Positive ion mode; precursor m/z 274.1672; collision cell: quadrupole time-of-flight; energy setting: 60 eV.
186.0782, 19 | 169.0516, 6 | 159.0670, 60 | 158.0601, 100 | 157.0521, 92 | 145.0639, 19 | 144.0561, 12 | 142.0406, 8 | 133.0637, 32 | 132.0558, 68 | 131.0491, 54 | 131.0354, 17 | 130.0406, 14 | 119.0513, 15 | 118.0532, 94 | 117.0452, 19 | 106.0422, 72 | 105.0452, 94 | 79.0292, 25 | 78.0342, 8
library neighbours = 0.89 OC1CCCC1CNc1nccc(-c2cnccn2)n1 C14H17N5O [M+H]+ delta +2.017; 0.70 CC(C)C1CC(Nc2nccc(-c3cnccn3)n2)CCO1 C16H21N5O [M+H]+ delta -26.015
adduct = [M+H]+
formula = C14H19N5O
name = 3,3-dimethyl-1-{[4-(pyrazin-2-yl)pyrimidin-2-yl]amino}butan-2-ol
smiles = CC(C)(C)C(O)CNc1nccc(-c2cnccn2)n1
